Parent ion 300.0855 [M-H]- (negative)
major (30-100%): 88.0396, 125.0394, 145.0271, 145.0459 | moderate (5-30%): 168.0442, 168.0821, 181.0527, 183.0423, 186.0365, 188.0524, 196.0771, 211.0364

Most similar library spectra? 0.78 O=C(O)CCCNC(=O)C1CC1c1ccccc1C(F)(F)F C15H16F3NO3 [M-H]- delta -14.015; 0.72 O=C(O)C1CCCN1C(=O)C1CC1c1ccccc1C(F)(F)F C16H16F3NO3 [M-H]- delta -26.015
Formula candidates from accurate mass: C14H14F3NO3 (+0.7 ppm), C20H15NS (+0.9 ppm), C12H11N7O3 (+1.5 ppm), C17H16FNOS (-2.9 ppm), C9H15ClF3N5O (+3.5 ppm); 42 CHNOPSFCl formulas within 10 ppm
What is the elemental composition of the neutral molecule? C14H14F3NO3
Loss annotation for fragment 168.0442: C3H7F3O2
Which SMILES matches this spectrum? CC(NC(=O)C1CC1c1ccccc1C(F)(F)F)C(=O)O
Instrument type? Bruker timsTOF Pro 2
CE: 40 eV
Collision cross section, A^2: 174.8
